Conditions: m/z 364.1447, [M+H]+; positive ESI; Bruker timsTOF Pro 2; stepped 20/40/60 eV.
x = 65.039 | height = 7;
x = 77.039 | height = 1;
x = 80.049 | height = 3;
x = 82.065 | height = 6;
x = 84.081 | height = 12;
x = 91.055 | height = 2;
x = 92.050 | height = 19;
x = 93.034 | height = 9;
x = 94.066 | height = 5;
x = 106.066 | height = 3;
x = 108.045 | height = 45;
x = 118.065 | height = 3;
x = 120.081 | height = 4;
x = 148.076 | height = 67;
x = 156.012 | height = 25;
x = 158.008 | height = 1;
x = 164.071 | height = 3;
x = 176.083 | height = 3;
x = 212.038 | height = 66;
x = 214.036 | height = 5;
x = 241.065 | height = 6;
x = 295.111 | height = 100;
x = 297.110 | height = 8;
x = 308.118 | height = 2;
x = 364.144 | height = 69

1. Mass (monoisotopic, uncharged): 363.1365
2. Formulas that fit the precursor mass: C16H19ClFN7 (-0.1 ppm), C16H21N5O3S (+2.5 ppm), C11H22ClN9OS (+4.9 ppm); 85 CHNOPSFCl formulas within 10 ppm
3. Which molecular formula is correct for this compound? C16H21N5O3S
4. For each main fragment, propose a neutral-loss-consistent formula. 295.111 C14H19N2O3S+, 212.038 C9H10NO3S+, 156.012 C6H6NO2S+, 148.076 C9H10NO+, 92.050 C6H6N+, 84.081 C5H10N+, 82.065 C5H8N+, 65.039 C5H5+
5. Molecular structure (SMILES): CCC(=O)Nc1ccc(S(=O)(=O)N2CCCC(n3cncn3)C2)cc1
